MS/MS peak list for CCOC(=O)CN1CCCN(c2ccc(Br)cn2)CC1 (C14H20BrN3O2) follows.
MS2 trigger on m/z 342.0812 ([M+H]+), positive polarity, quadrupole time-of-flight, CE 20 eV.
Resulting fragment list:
**Major, > 30 %** 144.102 [C7H14NO2+], 213.003 [C8H10BrN2+], 342.082 [C14H21BrN3O2+]
**Moderate, 5–30 %** 142.087 [C7H12NO2+]
**Minor, ≤ 5 %** 184.971 [C6H6BrN2+], 201.002 [C7H10BrN2+], 268.046 [C11H15BrN3+]
